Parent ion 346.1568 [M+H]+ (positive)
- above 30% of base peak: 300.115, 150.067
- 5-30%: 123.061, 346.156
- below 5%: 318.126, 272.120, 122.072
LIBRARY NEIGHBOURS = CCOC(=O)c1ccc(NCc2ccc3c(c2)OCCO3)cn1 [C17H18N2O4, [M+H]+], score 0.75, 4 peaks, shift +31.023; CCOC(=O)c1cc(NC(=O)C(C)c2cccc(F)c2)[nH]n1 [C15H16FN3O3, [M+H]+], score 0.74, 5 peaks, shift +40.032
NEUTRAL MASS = 345.1489
FORMULA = C18H20FN3O3
FRAGMENTS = 300.115 C16H15FN3O2+; 150.067 C7H8N3O+; 123.061 C8H8F+
SMILES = CCOC(=O)c1[nH]nc(NC(=O)C(C)c2cccc(F)c2)c1C1CC1
INSTRUMENT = Bruker timsTOF Pro 2
COLLISION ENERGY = 20 eV
CCS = 181.1
